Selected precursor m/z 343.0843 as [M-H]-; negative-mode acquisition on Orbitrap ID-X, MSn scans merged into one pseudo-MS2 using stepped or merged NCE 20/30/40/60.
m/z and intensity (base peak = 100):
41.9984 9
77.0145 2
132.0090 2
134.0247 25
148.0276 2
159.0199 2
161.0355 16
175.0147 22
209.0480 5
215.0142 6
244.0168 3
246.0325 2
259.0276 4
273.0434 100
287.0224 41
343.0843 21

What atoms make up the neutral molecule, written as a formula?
C18H17ClN2O3
Propose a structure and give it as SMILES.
c1(C(=O)Nc2ccc3c(c2)OCC(C)(C)C(=O)N3)cccc(Cl)c1
